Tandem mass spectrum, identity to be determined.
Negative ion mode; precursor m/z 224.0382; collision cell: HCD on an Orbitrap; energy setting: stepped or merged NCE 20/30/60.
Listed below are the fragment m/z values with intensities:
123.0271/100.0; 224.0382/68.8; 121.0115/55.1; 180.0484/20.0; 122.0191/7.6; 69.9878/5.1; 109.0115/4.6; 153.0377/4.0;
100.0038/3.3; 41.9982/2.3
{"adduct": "[M-H]-", "neutral_mass": "225.0460", "fragments": "180.0484 C9H10NOS-, 123.0271 C7H7S-, 122.0191 C7H6S-, 121.0115 C7H5S-, 109.0115 C6H5S-", "diagnostic_ions": "41.9982 = cyanate", "formula": "C10H11NO3S", "rdbe": "6", "smiles": "O=C(O)CNC(=O)c1cc2c(s1)CCC2"}
